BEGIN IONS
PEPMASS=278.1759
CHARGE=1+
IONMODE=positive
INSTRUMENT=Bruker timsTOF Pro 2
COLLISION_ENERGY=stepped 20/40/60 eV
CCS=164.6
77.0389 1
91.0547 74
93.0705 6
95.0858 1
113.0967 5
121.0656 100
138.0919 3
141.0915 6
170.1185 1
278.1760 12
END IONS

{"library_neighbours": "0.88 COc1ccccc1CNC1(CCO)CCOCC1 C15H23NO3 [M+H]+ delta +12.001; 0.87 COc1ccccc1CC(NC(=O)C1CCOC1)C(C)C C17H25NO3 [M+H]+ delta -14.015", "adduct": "[M+H]+", "formula": "C16H23NO3", "diagnostic_ions": "91.0547 = benzyl/tropylium", "smiles": "CCC1OCCCC1C(=O)NCc1ccccc1OC"}
